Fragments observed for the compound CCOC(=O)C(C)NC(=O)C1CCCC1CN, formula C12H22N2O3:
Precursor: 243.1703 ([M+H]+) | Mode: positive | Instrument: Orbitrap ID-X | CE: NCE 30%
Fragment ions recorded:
Mz: [44.0495, 79.0543, 81.0698, 98.0966, 109.0648, 116.0706, 118.0863, 126.0914, 152.1070, 198.1129, 225.1600, 226.1440, 243.1705]
I: [730, 22, 395, 27, 983, 62, 999, 674, 530, 47, 41, 694, 26]
label: ["C2H6N+", "C6H7+", "C6H9+", "C6H12N+", "C7H9O+", "C5H10NO2+", "C5H12NO2+", "C7H12NO+", "C9H14NO+", "C10H16NO3+", "C12H21N2O2+", "C12H20NO3+", "C12H23N2O3+"]
